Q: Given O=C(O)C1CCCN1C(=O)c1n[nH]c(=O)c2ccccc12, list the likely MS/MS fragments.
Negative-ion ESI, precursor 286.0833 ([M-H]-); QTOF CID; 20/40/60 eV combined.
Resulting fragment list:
strong (>30%): 145.040 [C8H5N2O-] 199.088 242.094 [C13H12N3O2-] 286.085 [C14H12N3O4-]
medium (5-30%): 102.035 132.046 144.044
weak (<5%): 81.046 224.081 240.078 [C13H10N3O2-]
